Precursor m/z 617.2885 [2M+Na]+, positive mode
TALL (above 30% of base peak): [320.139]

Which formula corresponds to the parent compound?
C14H20FN3O3
MS2 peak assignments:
320.139 C14H20FN3NaO3+
MS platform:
Bruker timsTOF Pro 2
Which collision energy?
40 eV
CCS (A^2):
237.8
